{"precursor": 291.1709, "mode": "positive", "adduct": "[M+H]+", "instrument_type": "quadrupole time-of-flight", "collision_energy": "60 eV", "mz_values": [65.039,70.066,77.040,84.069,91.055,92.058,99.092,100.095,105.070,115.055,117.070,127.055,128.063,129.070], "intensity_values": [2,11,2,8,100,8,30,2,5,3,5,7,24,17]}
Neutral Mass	290.1630
Precursor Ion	C16H23N2O3+
Fragments	129.070 C10H9+; 128.063 C10H8+; 127.055 C10H7+; 105.070 C8H9+; 99.092 C5H11N2+; 91.055 C7H7+; 84.069 C4H8N2+; 70.066 C4H8N+
Diagnostic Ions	91.055 = benzyl/tropylium; 77.040 = phenyl
Formula	C16H22N2O3
Rdbe	7
Groups	carboxylic acid; amide; tertiary amine; benzene ring; piperazine
Smiles	O=C(O)CN1CCN(C(=O)CCCc2ccccc2)CC1
